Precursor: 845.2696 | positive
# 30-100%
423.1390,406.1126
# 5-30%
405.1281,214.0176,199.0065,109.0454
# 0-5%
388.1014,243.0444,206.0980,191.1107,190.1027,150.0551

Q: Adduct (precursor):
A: [2M+H]+
Q: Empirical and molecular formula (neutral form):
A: C20H23FN2O5S
Q: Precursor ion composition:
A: C40H47F2N4O10S2+
Q: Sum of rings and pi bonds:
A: 10
Q: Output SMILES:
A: O=S(=O)(c1ccc(OC)c(C(N)=O)c1)N1CCC(CO)(Cc2ccc(F)cc2)C1
Q: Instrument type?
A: Bruker timsTOF Pro 2
Q: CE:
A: stepped 20/40/60 eV
Q: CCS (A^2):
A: 268.3
